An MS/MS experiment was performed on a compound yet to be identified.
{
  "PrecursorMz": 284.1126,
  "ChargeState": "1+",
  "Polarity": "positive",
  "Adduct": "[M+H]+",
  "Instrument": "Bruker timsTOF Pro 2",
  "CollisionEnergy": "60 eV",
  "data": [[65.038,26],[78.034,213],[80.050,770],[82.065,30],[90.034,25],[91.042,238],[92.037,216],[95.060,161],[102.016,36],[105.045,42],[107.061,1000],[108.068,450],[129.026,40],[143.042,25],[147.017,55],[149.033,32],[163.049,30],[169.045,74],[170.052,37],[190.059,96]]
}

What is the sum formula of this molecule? C12H12F3N5
Q: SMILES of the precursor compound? CN(Cc1ccc(N)nc1)c1nccc(C(F)(F)F)n1
What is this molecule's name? N-[(6-aminopyridin-3-yl)methyl]-N-methyl-4-(trifluoromethyl)pyrimidin-2-amine
